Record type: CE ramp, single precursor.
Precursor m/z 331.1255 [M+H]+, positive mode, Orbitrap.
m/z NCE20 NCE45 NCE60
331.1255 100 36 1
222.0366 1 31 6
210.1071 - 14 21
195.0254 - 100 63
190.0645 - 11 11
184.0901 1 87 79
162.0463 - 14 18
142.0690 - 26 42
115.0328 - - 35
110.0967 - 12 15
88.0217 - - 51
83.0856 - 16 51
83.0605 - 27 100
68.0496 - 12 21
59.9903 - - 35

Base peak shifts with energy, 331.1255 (C13H23N4O2S2+) first, then 83.0605 (C4H7N2+) at the top of the ramp.
Fragments	210.1071 C10H16N3S+, 184.0901 C8H14N3S+, 115.0328 C4H7N2S+, 88.0217 C3H6NS+, 83.0856 C6H11+, 83.0605 C4H7N2+, 68.0496 C4H6N+, 59.9903 CH2NS+
Formula	C13H22N4O2S2
Smiles	CS(=O)(=O)N1CCN(c2nc(C3CCCCC3)ns2)CC1
